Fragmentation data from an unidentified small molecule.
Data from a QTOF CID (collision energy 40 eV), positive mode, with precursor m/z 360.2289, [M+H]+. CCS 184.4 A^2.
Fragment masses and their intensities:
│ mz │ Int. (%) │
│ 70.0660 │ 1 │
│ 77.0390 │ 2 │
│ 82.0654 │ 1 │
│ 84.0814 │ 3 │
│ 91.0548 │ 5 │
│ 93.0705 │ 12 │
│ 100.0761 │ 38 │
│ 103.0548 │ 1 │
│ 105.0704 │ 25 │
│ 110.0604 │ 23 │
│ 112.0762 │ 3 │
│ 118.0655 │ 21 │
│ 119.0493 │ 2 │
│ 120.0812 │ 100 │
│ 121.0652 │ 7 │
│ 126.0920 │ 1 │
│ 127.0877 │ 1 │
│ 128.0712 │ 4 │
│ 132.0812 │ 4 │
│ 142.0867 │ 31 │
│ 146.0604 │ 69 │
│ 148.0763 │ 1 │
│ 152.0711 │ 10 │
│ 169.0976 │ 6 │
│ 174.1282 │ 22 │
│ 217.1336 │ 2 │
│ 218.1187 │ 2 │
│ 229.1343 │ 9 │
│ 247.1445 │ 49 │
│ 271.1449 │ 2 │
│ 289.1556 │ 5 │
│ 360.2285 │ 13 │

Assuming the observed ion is [M+H]+, M is 360.2289 - 1.0073 = 359.2216 Da.
The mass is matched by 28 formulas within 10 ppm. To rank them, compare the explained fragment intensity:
C20H29N3O3 +2.0 ppm, 99%
C13H26FN9O2 +6.3 ppm, 83%
C16H25N9O +9.5 ppm, 76%
Most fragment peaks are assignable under C20H29N3O3, so it is kept (+2.0 ppm, RDBE 8).
Assign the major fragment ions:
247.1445 C14H19N2O2+, loss of C6H11NO
174.1282 C12H16N+, loss of C8H14N2O3
146.0604 C9H8NO+, loss of C11H22N2O2
142.0867 C7H12NO2+, loss of C13H18N2O
120.0812 C8H10N+, loss of C12H20N2O3
118.0655 C8H8N+, loss of C12H22N2O3
110.0604 C6H8NO+, loss of C14H22N2O2
105.0704 C8H9+, loss of C12H21N3O3
100.0761 C5H10NO+, loss of C15H20N2O2
Annotation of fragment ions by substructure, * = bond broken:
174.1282 *Cc1ccccc1CN1CCCC1
146.0604 *Cc1ccccc1CNC(*)=O
142.0867 *C1(O)CCCN(C(C)=O)C1
120.0812 *Cc1ccccc1CN*
Spectrum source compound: c1ccc(CNC(=O)C2(O)CCCN(C(C)=O)C2)c(CN2CCCC2)c1, C20H29N3O3.
